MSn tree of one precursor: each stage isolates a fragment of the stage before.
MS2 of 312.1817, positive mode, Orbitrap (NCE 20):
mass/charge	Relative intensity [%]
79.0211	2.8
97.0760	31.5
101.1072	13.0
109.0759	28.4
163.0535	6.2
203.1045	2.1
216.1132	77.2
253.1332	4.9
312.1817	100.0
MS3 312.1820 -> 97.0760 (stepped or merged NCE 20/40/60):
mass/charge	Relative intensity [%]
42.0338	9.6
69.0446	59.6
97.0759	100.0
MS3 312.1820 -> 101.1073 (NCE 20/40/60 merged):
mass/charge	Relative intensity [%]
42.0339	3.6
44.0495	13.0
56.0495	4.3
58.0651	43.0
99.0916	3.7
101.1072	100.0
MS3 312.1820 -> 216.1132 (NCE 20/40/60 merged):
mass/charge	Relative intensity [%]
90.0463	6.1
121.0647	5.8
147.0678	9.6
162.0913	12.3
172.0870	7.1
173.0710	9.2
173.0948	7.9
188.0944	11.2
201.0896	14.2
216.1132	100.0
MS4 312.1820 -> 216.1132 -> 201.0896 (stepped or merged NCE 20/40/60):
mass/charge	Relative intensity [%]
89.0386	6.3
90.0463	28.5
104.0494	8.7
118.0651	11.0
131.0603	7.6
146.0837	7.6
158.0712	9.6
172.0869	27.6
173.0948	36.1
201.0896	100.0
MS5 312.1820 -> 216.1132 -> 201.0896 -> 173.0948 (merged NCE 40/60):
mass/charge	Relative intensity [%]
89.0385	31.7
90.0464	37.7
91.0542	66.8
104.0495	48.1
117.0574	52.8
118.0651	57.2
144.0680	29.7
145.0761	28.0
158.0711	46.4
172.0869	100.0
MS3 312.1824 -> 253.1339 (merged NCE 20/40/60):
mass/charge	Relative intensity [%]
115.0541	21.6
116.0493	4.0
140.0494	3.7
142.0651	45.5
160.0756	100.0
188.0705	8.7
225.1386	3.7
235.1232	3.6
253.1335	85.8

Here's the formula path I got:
C17H22N5O+ -(C12H13N3O)-> C5H9N2+
C17H22N5O+ -(C5H8N2)-> C12H14N3O+ -(CH3)-> C11H11N3O+ -(CO)-> C10H11N3+
Adduct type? [M+H]+. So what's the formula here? C17H21N5O. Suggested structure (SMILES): CCn1ccnc1CNc1ncc(-c2ccc(OC)cc2)n1C.
